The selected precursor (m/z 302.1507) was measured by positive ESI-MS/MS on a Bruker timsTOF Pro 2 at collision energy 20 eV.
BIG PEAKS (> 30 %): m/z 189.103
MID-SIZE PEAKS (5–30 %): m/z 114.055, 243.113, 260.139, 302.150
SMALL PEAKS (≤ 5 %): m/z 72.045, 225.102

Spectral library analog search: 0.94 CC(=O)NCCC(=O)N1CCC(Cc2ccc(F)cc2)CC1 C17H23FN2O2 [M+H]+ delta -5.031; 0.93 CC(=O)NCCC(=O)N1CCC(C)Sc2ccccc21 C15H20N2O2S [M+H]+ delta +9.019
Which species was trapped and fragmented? [M+H]+
Assigned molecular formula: C16H19N3O3
Molecular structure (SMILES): CC(=O)NCCC(=O)Nc1ccc(-c2nc(C)c(C)o2)cc1
